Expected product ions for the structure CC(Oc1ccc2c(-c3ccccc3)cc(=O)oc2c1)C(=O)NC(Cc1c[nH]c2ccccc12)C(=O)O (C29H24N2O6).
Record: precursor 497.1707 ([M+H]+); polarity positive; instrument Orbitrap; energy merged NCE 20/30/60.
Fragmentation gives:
strong (>30%): 130.0652 146.0602 158.0839 159.0918 170.0603 188.0708 265.0862 451.1658
medium (5-30%): 132.0809 185.1076 214.1104 239.0707
